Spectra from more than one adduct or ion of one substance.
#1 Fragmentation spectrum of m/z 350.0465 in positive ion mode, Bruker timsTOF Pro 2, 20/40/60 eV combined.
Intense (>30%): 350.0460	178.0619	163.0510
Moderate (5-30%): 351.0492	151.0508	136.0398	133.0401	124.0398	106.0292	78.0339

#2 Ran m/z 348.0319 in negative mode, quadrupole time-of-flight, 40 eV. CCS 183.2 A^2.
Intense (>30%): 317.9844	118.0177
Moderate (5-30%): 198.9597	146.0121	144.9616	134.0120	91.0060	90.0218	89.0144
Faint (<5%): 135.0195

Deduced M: 349.0392 from 350.0465 as [M+H]+, 349.0392 from 348.0319 as [M-H]-.
Formula	C16H13Cl2N3O2
Fragments	from the [M-H]- precursor, 317.9844 C14H6Cl2N3O2-; 198.9597 C8H3Cl2NO-; 144.9616 C6H3Cl2-; 90.0218 C5H2N2-; 89.0144 C5HN2-
Smiles	Cc1noc2ncc(C(=O)NC(C)c3ccc(Cl)c(Cl)c3)cc12
